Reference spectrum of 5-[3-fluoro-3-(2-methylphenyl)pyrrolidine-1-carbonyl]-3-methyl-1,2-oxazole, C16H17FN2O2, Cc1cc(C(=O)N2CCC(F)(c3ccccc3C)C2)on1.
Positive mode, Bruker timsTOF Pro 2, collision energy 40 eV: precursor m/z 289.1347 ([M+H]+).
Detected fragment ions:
{"peak_list": [[82.029, 100], [110.025, 93, "C5H4NO2+"], [128.062, 14, "C10H8+"], [129.069, 16, "C10H9+"], [131.086, 8, "C10H11+"], [143.074, 8], [158.097, 16], [160.112, 11, "C11H14N+"]]}
